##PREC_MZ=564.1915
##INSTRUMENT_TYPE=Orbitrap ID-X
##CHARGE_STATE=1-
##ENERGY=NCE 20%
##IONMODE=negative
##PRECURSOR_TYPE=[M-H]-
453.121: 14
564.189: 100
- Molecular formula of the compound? C31H28ClN7O2
- Groups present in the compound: amide, tertiary amine, aniline nitrogen, benzene ring, indole, pyrimidine, aryl chloride
- Proposed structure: c1c(NC(=O)C=CCN(C)C)cccc1C(=O)Nc1cccc(Nc2ncc(Cl)c(-c3c[nH]c4ccccc34)n2)c1
- Putative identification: THZ2
